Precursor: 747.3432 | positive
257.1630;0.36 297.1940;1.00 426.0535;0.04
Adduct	[2M+Na]+
Neutral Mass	362.1776
Formula	C18H26N4O2S
Fragments	257.1630 C14H22N2NaO+
Smiles	Cc1nnsc1C(=O)N1CCCC1C(=O)N1CCCC1C1CCCC1
Instrument	Bruker timsTOF Pro 2
Collision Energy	60 eV
Ccs	260.5
